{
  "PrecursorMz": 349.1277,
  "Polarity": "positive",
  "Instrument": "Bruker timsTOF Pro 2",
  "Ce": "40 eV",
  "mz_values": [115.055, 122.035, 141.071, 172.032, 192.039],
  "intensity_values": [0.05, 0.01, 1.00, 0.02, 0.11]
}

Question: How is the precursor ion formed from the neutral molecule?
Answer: [M+H]+
Question: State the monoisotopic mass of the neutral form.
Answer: 348.1198
Question: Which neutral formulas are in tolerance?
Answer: C19H19ClF2N2 (-0.2 ppm), C9H22FN4O7P (-1.7 ppm), C17H15F3N4O (+1.8 ppm), C12H26Cl2N2O5 (-4.2 ppm), C17H20F4OS (+9.5 ppm); 89 CHNOPSFCl formulas within 10 ppm
Question: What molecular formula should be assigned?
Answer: C17H15F3N4O
Question: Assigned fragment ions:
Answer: 192.039 C6H5F3N3O+
Question: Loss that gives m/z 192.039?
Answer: C11H11N
Question: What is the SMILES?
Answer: O=C(NCc1ccc2ccccc2c1)Nc1cnn(CC(F)(F)F)c1
